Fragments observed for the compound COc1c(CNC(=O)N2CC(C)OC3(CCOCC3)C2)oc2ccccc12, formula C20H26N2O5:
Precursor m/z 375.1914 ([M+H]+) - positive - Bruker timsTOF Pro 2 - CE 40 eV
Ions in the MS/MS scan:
       M/Z  Abundance
    84.045       0.06
    87.045       0.04
    97.065       0.03
   105.071       0.04
   121.029       0.07
   161.060       1.00
   170.082       0.07
   198.113       0.07
CCS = 189.5
